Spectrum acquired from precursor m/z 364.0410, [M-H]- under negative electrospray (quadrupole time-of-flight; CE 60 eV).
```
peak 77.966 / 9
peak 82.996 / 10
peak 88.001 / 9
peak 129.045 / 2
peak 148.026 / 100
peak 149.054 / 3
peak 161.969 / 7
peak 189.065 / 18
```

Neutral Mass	365.0480
Candidate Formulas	C13H14F3N3O2S2 (+0.9 ppm), C16H14ClFN3O2P (-3.7 ppm), C10H13ClF5N5S (-4.8 ppm), C19H12FN3S2 (+7.1 ppm), C10H10ClF2N7O4 (+8.7 ppm); 136 CHNOPSFCl formulas within 10 ppm
Formula	C13H14F3N3O2S2
Smiles	O=S(=O)(NCC1CCc2nc(C(F)(F)F)cn2C1)c1cccs1
